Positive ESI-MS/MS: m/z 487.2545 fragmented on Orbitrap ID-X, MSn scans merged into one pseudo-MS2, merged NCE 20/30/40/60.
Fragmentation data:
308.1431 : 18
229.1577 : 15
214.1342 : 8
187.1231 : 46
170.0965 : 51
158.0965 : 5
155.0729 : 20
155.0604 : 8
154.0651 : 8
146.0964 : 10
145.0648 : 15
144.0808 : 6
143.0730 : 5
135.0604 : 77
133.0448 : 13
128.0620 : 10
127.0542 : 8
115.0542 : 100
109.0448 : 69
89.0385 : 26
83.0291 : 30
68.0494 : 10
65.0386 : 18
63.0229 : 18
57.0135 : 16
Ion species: [M+H]+
What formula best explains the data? C26H35FN4O2S
Which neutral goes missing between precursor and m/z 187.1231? C14H21FN2O2S
Telltale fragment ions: 109.0448 = fluorobenzyl
Predicted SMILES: CN(C)C1CN(C2CCc3cccc(F)c32)CC1c1ccc(N2CCN(S(C)(=O)=O)CC2)cc1
